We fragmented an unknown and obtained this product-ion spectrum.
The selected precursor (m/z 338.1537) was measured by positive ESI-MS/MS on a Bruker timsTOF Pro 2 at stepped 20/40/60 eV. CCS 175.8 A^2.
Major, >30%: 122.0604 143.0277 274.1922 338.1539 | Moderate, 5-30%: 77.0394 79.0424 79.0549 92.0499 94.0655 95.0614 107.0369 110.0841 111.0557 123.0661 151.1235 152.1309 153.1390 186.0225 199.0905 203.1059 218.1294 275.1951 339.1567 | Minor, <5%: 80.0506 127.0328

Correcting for [M+H]+, the parent compound comes out at 338.1537 - 1.0073 = 337.1464 Da.
Entry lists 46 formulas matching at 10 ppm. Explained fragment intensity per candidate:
C16H23N3O3S +1.2 ppm, 82%
C13H24FN3O4S -2.2 ppm, 58%
C11H24ClN7OS +3.8 ppm, 57%
C10H24N7O2PS +4.3 ppm, 66%
C9H20FN9O2S +5.8 ppm, 60%
Final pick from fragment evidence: C16H23N3O3S, at +1.2 ppm, RDBE 7.
Fragment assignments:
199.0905 C9H15N2OS+, loss of C7H9NO2
153.1390 C9H17N2+, loss of C7H7NO3S
151.1235 C9H15N2+, loss of C7H9NO3S
143.0277 C5H7N2OS+, loss of C11H17NO2
122.0604 C7H8NO+, loss of C9H16N2O2S
107.0369 C6H5NO+, loss of C10H19N2O2S
94.0655 C6H8N+, loss of C10H16N2O3S
79.0424 C5H5N+, loss of C11H19N2O3S
77.0394 C6H5+, loss of C10H19N3O3S
The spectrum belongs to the C16H23N3O3S compound CCCCn1c(S(=O)(=O)Cc2cccc(OC)n2)nc(C)c1C.
